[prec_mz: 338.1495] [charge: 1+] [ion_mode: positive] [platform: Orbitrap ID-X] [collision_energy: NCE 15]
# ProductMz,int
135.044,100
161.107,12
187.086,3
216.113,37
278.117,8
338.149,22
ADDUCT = [M+H]+
NEUTRAL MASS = 337.1426
FORMULA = C19H19N3O3
SMILES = CCn1cc(NC(=O)NCc2ccc3c(c2)OCO3)c2ccccc21
